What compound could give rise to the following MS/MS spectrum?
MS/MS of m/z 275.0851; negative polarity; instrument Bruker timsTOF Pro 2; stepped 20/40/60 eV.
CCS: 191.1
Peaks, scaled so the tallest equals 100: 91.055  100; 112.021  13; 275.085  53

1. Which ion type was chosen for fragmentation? [M-H]-
2. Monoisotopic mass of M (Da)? 276.0932
3. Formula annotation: C14H16N2O2S
4. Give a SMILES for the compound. Cc1ncc(CN(C)Cc2ccccc2C(=O)O)s1
5. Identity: 2-({methyl[(2-methyl-1,3-thiazol-5-yl)methyl]amino}methyl)benzoic acid
